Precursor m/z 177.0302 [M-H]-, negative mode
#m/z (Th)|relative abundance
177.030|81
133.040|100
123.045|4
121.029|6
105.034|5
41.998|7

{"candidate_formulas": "C6H8F2N2S (-0.8 ppm), C8H6N2O3 (-2.1 ppm)", "formula": "C8H6N2O3", "smiles": "[nH]1[nH]c2ccc(C(=O)O)cc2c1=O", "instrument": "Orbitrap ID-X", "collision_energy": "stepped or merged NCE 20/30/60"}
